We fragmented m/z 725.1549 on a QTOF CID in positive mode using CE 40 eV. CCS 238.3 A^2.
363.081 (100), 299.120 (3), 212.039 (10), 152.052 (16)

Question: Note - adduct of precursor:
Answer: [2M+H]+
Question: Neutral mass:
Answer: 362.0737
Question: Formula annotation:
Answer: C17H15FN2O4S
Question: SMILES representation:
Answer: O=C1NCCc2ccc(S(=O)(=O)N3CCOc4ccc(F)cc43)cc21
